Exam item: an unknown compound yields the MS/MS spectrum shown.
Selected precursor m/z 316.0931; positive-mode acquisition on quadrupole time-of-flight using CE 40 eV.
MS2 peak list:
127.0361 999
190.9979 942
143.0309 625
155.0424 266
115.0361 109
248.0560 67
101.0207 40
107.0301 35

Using [M+H]+, the arithmetic 316.0931 - 1.0073 gives 315.0858 Da for M.
Formula: C13H15F2N3O2S, +1.6 ppm, RDBE 7 (one of 51 candidates at 10 ppm).
Interpretation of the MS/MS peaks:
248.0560 C10H12F2NO2S+, loss of C3H4N2
190.9979 C7H5F2O2S+, loss of C6H11N3
127.0361 C7H5F2+, loss of C6H11N3O2S
115.0361 C6H5F2+, loss of C7H11N3O2S
Each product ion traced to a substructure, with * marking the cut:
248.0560 *CCN(C)S(=O)(=O)c1cc(F)c(C)cc1F
190.9979 *S(=O)(=O)c1cc(F)c(C)cc1F
127.0361 *c1cc(F)c(C)cc1F
115.0361 *c1cc(F)c(*)cc1F
The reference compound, Cc1cc(F)c(S(=O)(=O)N(C)CCn2cccn2)cc1F, has the formula C13H15F2N3O2S.
